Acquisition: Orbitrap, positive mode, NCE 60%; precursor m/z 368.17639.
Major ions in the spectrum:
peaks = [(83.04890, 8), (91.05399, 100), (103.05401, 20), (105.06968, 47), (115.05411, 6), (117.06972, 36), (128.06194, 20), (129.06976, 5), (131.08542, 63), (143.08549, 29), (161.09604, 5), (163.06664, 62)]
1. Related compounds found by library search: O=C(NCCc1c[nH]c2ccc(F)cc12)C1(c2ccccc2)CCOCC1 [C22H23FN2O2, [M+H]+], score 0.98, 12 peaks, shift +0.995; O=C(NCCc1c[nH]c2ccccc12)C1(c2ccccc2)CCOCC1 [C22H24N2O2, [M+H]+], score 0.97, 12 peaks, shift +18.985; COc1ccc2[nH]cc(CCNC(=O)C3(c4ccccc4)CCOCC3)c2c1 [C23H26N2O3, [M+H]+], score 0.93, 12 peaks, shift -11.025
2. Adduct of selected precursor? [M+H]+
3. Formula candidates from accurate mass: C21H22FN3O2 (-1.3 ppm), C15H30ClN3O3S (-1.4 ppm), C14H22FN9S (-3.2 ppm); 29 CHNOPSFCl formulas within 5 ppm
4. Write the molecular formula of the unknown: C21H22FN3O2
5. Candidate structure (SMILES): Cn1c(CNC(=O)C2(c3ccccc3)CCOCC2)nc2cc(F)ccc21
